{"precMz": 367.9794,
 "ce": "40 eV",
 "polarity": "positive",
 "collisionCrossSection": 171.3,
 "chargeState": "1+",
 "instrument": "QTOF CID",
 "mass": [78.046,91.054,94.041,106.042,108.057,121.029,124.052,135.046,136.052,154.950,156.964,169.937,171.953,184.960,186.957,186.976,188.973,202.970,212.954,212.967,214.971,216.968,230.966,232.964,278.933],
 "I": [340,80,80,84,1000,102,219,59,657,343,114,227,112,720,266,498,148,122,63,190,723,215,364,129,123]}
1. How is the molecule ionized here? [M+H]+
2. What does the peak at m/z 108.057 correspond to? C7H8O+
3. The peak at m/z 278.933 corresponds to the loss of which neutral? C3H7NO2
4. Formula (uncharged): C11H14BrNO6S
5. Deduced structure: COc1cc(S(=O)(=O)NCCC(=O)O)c(OC)cc1Br
6. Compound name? 3-(4-bromo-2,5-dimethoxybenzenesulfonamido)propanoic acid
